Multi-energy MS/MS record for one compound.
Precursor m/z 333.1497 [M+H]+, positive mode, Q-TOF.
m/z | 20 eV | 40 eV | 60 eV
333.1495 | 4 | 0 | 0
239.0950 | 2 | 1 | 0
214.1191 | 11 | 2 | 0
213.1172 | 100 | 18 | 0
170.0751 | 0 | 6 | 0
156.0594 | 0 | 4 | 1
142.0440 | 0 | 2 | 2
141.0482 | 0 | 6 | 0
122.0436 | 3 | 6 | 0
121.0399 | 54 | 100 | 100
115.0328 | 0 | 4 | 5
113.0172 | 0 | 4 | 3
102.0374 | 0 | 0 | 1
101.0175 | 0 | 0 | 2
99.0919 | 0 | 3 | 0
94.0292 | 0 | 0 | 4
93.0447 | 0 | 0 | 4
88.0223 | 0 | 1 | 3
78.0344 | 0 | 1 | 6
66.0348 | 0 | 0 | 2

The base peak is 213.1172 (C9H17N4S+) when the collision energy is low and 121.0399 (C6H5N2O+) when it is high.
Q: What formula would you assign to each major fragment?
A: 213.1172 C9H17N4S+; 121.0399 C6H5N2O+
Q: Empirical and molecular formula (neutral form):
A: C15H20N6OS
Q: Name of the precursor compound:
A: 4-(3-ethyl-1,2,4-thiadiazol-5-yl)-N-(pyridin-3-yl)-1,4-diazepane-1-carboxamide
Q: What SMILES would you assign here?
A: C(=O)(Nc1cccnc1)N1CCCN(c2nc(CC)ns2)CC1
